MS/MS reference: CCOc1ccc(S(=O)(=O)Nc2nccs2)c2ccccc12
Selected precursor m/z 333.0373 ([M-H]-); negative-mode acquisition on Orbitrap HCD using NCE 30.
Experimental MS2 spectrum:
MZ        abundance
97.9938   15
143.0495  14
206.0032  2
235.0425  100
240.0353  12
333.0363  23
